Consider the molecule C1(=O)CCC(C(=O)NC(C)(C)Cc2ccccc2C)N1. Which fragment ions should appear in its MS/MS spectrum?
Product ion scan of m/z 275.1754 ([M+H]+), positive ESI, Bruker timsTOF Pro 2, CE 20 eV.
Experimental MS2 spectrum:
{"peakList": [[84.045, 0.63], [105.071, 0.21], [129.067, 1.00], [147.118, 0.17], [275.174, 0.02]]}
Ion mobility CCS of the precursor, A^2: 161.7
